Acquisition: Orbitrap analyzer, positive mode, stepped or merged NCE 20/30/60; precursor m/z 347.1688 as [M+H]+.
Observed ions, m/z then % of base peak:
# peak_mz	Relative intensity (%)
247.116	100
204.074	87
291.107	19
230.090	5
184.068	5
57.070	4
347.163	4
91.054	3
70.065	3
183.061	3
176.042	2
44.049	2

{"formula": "C15H21F3N4O2", "smiles": "Cc1cc(C(F)(F)F)nc(N2CCN(C(=O)OC(C)(C)C)CC2)n1"}
